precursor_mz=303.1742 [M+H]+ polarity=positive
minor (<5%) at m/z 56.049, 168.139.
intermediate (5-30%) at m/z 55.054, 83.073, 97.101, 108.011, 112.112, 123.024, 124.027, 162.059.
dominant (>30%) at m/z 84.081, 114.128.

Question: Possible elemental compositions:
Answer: C14H23F5O (+0.1 ppm), C14H24ClFN4 (-1.4 ppm), C14H26N2O3S (+1.7 ppm), C17H22F4 (+3.8 ppm); 10 CHNOPSFCl formulas within 5 ppm
Question: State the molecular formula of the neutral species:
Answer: C14H26N2O3S
Question: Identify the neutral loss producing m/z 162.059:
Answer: C8H15NO
Question: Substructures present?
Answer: amide; sulfonamide; piperidine
Question: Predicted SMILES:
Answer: CC1CC(C)CN(C(=O)C2CCCN(S(C)(=O)=O)C2)C1
Question: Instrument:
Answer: Orbitrap ID-X
Question: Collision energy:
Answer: NCE 60%
